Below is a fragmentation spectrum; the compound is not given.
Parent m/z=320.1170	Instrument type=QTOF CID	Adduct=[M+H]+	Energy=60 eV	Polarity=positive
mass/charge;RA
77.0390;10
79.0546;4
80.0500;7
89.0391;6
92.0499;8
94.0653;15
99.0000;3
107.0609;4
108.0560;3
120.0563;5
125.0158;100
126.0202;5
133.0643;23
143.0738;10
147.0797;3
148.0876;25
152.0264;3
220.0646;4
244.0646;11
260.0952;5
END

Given [M+H]+, one obtains M = 320.1170 - 1.0073 = 319.1097 Da.
Of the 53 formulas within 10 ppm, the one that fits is C16H18ClN3O2 (+3.0 ppm, RDBE 9).
Identify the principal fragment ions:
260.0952 C14H15ClN3+, loss of C2H4O2
244.0646 C13H11ClN3+, loss of C3H8O2
148.0876 C8H10N3+, loss of C8H9ClO2
125.0158 C7H6Cl+, loss of C9H13N3O2; chlorobenzyl
120.0563 C6H6N3+, loss of C10H13ClO2
107.0609 C6H7N2+, loss of C10H12ClNO2
89.0391 C7H5+, loss of C9H14ClN3O2
79.0546 C6H7+, loss of C10H12ClN3O2
77.0390 C6H5+, loss of C10H14ClN3O2; phenyl
Structure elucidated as COC(=O)C1CCc2nnc(Cc3ccc(Cl)cc3)n2CC1; its formula is C16H18ClN3O2.
